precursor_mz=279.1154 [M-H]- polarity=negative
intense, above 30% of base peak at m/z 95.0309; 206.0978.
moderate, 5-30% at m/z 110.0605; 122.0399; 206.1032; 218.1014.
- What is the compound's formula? C14H17FN2O3
- Putative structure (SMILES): CC1OCCC1C(=O)NC(C(N)=O)c1ccc(F)cc1
- Instrument: Bruker timsTOF Pro 2
- Which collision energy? 40 eV
- Collision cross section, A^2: 164.1
